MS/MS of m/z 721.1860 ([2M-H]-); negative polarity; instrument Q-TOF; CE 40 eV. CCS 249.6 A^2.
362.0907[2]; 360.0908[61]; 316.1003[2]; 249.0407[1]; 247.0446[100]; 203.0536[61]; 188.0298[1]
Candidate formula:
C18H19NO5S
Major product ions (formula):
360.0908 C18H18NO5S-; 203.0536 C12H11OS-
Total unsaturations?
10
Compound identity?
4-[4-(4-methoxyphenyl)-5-methylthiophene-2-carbonyl]morpholine-3-carboxylic acid
Structure, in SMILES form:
COc1ccc(-c2cc(C(=O)N3CCOCC3C(=O)O)sc2C)cc1
